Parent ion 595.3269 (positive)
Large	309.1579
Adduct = [2M+Na]+
Formula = C17H22N2O2
Fragments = 309.1579 C17H22N2NaO2+
Instrument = Bruker timsTOF Pro 2
Collision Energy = 40 eV
Ccs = 243.1
